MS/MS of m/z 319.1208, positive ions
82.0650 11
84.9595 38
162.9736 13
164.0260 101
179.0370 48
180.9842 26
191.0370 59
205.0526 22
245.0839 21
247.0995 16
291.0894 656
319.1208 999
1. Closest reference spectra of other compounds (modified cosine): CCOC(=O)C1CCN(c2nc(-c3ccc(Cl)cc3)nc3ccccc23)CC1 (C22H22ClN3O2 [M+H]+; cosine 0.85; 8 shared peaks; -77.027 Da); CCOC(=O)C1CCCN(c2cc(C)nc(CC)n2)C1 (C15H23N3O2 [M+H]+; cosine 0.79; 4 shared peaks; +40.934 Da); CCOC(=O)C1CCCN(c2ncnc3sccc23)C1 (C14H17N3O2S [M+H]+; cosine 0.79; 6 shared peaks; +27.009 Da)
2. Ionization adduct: [M+H]+
3. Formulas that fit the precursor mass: C17H19ClN2O2 (+0.1 ppm), C15H15FN4O3 (+2.2 ppm), C13H20FN2O4P (-3.0 ppm); 28 CHNOPSFCl formulas within 5 ppm
4. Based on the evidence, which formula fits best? C17H19ClN2O2
5. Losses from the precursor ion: C2H4 (ethylene) to 291.0894
6. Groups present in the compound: ester, benzene ring, pyridine, piperidine, aryl chloride
7. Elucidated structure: CCOC(=O)C1CCN(c2ccnc3cc(Cl)ccc23)CC1
8. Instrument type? Orbitrap ID-X
9. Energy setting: merged NCE 20/60
